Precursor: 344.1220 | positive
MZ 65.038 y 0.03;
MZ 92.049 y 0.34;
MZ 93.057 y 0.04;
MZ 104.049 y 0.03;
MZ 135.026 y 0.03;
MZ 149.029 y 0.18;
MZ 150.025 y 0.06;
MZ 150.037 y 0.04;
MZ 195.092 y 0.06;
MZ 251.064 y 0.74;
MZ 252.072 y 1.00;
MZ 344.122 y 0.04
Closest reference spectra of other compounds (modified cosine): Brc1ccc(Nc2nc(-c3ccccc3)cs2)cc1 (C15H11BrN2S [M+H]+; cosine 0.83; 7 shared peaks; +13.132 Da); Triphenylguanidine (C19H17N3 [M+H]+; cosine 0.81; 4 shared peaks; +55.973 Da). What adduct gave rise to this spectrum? [M+H]+. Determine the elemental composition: C21H17N3S. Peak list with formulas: 252.072 C15H12N2S+; 251.064 C15H11N2S+; 93.057 C6H7N+; 92.049 C6H6N+. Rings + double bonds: 15. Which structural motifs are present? benzene ring, pyridine, thiazole. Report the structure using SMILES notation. c1ccc(N=c2scc(-c3ccccc3)n2Cc2cccnc2)cc1. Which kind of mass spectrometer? Orbitrap ID-X. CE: NCE 45%.
